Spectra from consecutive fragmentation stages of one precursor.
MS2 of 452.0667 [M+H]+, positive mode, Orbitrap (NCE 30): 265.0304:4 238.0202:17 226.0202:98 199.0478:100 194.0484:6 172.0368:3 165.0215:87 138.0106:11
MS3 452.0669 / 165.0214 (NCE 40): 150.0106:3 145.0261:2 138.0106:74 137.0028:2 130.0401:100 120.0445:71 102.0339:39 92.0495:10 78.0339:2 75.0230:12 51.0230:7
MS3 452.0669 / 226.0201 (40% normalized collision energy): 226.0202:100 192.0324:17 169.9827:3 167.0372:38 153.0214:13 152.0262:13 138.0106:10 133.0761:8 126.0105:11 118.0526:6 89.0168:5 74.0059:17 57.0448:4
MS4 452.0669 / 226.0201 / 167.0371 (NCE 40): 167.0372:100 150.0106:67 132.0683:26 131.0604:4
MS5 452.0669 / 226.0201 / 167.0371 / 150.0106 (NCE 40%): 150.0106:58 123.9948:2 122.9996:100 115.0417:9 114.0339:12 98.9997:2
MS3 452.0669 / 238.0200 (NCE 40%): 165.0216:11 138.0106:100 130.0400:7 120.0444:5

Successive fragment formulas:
C18H14ClF3N7S+, minus C9H5F3N4 gives C9H9ClN3S+, minus CHNS gives C8H8ClN2+, minus H3N gives C8H5ClN+
C18H14ClF3N7S+, minus C8H5F3N4 gives C10H9ClN3S+
1. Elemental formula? C18H13ClF3N7S
2. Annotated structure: Cn1c(SCc2nnnn2-c2ccc(C(F)(F)F)cc2)nnc1-c1ccccc1Cl
